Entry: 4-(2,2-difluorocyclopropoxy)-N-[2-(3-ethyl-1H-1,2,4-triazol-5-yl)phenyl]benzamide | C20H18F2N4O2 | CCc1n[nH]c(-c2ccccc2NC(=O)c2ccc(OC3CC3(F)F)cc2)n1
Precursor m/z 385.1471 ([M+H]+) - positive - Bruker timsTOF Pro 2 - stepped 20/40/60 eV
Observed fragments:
77.0206:28[C3H3F2+] 93.0343:4 121.0294:45[C7H5O2+] 197.0418:100[C10H7F2O2+] 367.1374:2[C20H17F2N4O+] 385.1476:13[C20H19F2N4O2+]
Ion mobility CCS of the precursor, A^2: 195.1
